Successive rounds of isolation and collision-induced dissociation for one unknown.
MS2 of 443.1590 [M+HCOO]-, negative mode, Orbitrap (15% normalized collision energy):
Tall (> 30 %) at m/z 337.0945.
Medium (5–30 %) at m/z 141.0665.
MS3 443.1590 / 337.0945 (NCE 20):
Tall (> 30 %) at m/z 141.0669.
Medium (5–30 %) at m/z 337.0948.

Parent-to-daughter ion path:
C20H28ClN2O7-, minus C4H10O3 gives C16H18ClN2O4-
Molecular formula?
C19H27ClN2O5
SMILES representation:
COC(=O)CC(NC(=O)C(NC(=O)OC(C)C)C(C)C)c1ccc(Cl)cc1
Identify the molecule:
(S,S)-Valifenalate
